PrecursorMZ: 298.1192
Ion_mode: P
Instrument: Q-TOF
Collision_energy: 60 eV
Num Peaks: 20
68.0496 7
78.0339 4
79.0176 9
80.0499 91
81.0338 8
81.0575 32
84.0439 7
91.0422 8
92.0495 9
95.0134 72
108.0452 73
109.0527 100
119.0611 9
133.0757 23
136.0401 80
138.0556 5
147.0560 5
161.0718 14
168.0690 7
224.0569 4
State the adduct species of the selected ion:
[M+H]+
From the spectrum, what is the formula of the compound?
C16H15N3O3
SMILES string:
CN1C(=O)CN(C(=O)c2ccc(=O)n(C)c2)c2ccccc21
